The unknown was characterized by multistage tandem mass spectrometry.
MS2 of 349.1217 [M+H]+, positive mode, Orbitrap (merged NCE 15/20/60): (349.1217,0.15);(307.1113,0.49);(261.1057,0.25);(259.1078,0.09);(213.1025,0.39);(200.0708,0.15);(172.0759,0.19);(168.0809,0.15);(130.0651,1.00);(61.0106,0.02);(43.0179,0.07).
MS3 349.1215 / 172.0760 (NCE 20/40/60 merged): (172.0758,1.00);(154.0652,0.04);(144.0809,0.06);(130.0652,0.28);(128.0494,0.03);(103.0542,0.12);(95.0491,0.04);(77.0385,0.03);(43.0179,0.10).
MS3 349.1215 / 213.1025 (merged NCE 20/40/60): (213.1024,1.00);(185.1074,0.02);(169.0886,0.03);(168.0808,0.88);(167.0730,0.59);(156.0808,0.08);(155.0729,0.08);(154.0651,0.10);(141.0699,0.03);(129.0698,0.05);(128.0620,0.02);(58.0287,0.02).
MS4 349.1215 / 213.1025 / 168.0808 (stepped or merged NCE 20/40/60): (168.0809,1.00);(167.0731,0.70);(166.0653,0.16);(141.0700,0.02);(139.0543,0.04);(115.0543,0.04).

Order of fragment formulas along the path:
C17H21N2O4S+, minus C6H11NO3S gives C11H10NO+
C17H21N2O4S+, minus C4H8O3S gives C13H13N2O+, minus CH3NO gives C12H10N+
{"formula": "C17H20N2O4S", "smiles": "CSCCC(NC(=O)Cn1cc(C(C)=O)c2ccccc21)C(=O)O", "name": "EiM08-11071"}
